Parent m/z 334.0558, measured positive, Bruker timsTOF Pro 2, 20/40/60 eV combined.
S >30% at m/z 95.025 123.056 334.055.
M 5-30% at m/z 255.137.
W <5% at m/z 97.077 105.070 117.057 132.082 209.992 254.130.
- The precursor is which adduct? [M+H]+
- Formula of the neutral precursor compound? C15H16BrN3O
- Compound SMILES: CCn1cc(C(=O)Nc2cc3c(cc2Br)CCC3)cn1
